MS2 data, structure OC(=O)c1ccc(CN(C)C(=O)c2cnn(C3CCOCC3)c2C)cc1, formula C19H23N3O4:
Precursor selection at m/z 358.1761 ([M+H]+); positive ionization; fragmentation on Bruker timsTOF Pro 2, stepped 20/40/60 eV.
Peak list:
strong (>30%): 274.120 [C14H16N3O3+] 358.177 [C19H24N3O4+]
medium (5-30%): 107.050 [C7H7O+] 109.040 [C5H5N2O+] 135.045 [C8H7O2+] 256.109 [C14H14N3O2+] 286.120 [C15H16N3O3+]
weak (<5%): 146.061 [C9H8NO+]
Collision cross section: 186.2
